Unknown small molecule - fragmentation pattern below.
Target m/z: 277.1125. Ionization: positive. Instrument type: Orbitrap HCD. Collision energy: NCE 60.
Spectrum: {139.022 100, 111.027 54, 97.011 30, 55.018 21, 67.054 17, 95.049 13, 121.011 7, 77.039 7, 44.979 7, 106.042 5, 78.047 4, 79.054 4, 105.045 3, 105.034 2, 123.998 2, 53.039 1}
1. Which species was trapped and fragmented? [M+H]+
2. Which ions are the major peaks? 139.022 C7H7OS+, 121.011 C7H5S+, 111.027 C6H7S+, 97.011 C5H5S+
3. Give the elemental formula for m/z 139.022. C7H7OS+
4. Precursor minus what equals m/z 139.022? C6H10N4
5. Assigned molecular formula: C13H16N4OS
6. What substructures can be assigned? amide, thiophene
7. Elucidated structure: CCc1ccsc1C(=O)Nc1nnc(C)n1C1CC1
